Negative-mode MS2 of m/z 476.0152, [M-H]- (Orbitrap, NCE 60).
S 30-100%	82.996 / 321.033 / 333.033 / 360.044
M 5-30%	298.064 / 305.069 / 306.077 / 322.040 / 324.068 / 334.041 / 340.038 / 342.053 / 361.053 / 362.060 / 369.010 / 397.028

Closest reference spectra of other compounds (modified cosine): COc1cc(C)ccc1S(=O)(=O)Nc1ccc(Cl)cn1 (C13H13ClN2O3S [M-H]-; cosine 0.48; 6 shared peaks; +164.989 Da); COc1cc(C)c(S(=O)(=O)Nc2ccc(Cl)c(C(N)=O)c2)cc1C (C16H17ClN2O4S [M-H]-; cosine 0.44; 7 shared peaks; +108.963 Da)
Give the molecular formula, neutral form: C20H14Cl2FN5O2S
Fragmentation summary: 362.060 C19H10ClFN5-, 361.053 C19H9ClFN5-
2D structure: CS(=O)(=O)Nc1cc(-c2ccc3ncnc(Nc4ccc(F)c(Cl)c4)c3c2)cnc1Cl
